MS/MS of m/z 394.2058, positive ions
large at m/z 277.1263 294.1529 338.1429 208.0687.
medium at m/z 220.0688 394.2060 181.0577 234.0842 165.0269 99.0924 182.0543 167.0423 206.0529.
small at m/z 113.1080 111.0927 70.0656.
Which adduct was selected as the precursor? [M+H]+. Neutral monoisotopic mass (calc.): 393.1976. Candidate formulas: C19H25F2N5O2 (+2.3 ppm), C14H25F6N5O (+5.6 ppm), C14H28FN7O3S (+6.8 ppm), C13H30F3N5O3S (-9.2 ppm); 65 CHNOPSFCl formulas within 10 ppm. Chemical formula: C19H25F2N5O2. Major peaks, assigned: 338.1429 C15H18F2N5O2+, 294.1529 C14H18F2N5+, 277.1263 C14H15F2N4+. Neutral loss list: C4H8 (butene) to 338.1429, C5H8O2 (a Boc group, as isobutene + CO2) to 294.1529. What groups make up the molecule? tertiary amine, carbamate, benzene ring, piperazine, pyrimidine, aryl fluoride. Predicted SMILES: CN1CCN(c2ncnc3cc(F)c(F)cc23)C(CNC(=O)OC(C)(C)C)C1. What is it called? tert-butyl N-{[1-(6,7-difluoroquinazolin-4-yl)-4-methylpiperazin-2-yl]methyl}carbamate. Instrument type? Bruker timsTOF Pro 2. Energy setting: 20/40/60 eV combined. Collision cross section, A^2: 195.9.
